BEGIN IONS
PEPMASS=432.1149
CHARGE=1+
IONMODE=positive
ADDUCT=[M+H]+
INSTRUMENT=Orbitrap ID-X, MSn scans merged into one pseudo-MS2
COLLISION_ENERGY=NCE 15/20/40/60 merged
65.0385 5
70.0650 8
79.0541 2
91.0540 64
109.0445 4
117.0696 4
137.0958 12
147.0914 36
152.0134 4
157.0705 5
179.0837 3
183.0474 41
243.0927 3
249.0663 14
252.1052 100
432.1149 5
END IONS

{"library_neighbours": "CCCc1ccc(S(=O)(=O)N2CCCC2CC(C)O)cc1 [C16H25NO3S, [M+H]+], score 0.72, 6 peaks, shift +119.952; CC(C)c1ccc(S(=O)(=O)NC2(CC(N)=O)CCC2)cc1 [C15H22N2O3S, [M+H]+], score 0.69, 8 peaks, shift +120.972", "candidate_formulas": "C21H22ClN3O3S (+1.4 ppm), C18H20ClF6NO2 (-2.4 ppm), C13H26ClF3NO7P (-2.6 ppm), C13H18ClF4N7O3 (-4.5 ppm); 123 CHNOPSFCl formulas within 5 ppm", "formula": "C21H22ClN3O3S", "precursor_ion": "C21H23ClN3O3S+", "rdbe": "12", "groups": "sulfonamide; benzene ring; pyrrolidine; aryl chloride", "smiles": "c1cc(S(=O)(=O)N2CCCC2c2nc(-c3ccc(Cl)cc3)no2)ccc1CCC", "name": "3-(4-CHLOROPHENYL)-5-[1-(4-PROPYLBENZENESULFONYL)PYRROLIDIN-2-YL]-1,2,4-OXADIAZOLE"}
